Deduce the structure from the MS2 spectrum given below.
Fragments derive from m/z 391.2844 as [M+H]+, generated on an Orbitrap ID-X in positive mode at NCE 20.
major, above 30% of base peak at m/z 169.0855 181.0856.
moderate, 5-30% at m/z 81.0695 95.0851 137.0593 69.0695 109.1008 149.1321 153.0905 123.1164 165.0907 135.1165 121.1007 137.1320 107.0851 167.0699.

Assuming [M+H]+, what neutral mass results? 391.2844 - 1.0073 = 390.2771 Da.
Note: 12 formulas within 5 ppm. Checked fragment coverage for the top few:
C24H38O4 +0.3 ppm, 100%
C22H40F2OS +0.8 ppm, 89%
C17H38N6O2S -1.5 ppm, 92%
C18H39N4O3P +2.9 ppm, 68%
C17H35FN6O3 +4.2 ppm, 68%
best_formula=C24H38O4 ppm_error=+0.3 rdbe=6
Subformula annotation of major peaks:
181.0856 C10H13O3+, loss of C14H26O
169.0855 C9H13O3+, loss of C15H26O
137.0593 C8H9O2+, loss of C16H30O2
95.0851 C7H11+, loss of C17H28O4
81.0695 C6H9+, loss of C18H30O4
Which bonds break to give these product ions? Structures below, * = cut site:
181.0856 *CC1C(*)C(OC)=C(OC)C(=O)C1C
95.0851 *CCC=C(C)CC*
81.0695 *CCC=C(C)C
Which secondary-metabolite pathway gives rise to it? Terpenoids / Meroterpenoids / Prenyl quinone meroterpenoids
Organisms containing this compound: Taiwanofungus camphoratus
Top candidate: antroquinonol, C24H38O4, SMILES C1(OC)=C(OC)C(O)C(CC=C(C)CCC=C(C)CCC=C(C)C)C(C)C1=O
